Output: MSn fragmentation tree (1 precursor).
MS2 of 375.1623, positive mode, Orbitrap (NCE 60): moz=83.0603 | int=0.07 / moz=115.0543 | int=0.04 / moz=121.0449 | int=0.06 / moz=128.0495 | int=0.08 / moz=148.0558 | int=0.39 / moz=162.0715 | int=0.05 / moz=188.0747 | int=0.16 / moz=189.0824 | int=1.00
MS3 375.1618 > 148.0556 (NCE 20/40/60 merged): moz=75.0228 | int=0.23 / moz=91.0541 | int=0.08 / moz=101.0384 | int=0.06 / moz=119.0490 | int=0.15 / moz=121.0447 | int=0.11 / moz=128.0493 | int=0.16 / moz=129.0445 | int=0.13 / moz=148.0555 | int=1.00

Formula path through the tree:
C22H20FN4O+ -(C13H13N3O)-> C9H7FN+
1. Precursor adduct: [M+H]+
2. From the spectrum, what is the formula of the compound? C22H19FN4O
3. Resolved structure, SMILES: Cn1ccnc1C(NC(=O)C1CC1c1ccc(C#N)cc1)c1ccccc1F
